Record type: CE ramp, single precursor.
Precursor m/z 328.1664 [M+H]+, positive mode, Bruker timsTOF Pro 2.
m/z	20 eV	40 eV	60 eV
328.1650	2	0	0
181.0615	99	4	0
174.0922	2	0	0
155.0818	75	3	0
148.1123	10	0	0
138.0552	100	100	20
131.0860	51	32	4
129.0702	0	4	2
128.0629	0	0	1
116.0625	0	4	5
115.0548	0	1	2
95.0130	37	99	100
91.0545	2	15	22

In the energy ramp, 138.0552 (C7H8NO2+) starts as the base peak and 95.0130 (C5H3O2+) ends as it.
Formula: C18H21N3O3
Smiles: N(CC1CC1c1ccccc1)C(=O)NCCNC(=O)c1ccco1
